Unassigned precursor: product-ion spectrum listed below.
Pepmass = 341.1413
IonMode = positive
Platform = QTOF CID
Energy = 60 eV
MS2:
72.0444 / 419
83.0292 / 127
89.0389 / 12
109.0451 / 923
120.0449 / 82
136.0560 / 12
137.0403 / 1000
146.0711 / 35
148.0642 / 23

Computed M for [M+H]+: 341.1413 - 1.0073 = 340.1340
10 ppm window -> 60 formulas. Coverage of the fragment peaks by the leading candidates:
C11H17FN10S -0.6 ppm, 100%
C18H17FN4O2 +1.4 ppm, 100%
C15H18F2N4O3 -2.0 ppm, 100%
Coverage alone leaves C18H17FN4O2 and C11H17FN10S tied. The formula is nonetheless C18H17FN4O2 (+1.4 ppm, RDBE 12).
Identify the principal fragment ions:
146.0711 C8H8N3+, loss of C10H10FNO2
137.0403 C8H6FO+, loss of C10H12N4O
120.0449 C7H6NO+, loss of C11H12FN3O
109.0451 C7H6F+, loss of C11H12N4O2; fluorobenzyl
Substructures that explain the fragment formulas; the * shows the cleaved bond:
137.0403 *C(=O)c1ccc(C)c(F)c1
120.0449 *C(=O)Nc1ccc(*)cc1
109.0451 *c1ccc(C)c(F)c1
Assigned: N-{4-[5-(dimethylamino)-1,3,4-oxadiazol-2-yl]phenyl}-3-fluoro-4-methylbenzamide / C18H17FN4O2 / Cc1ccc(C(=O)Nc2ccc(-c3nnc(N(C)C)o3)cc2)cc1F
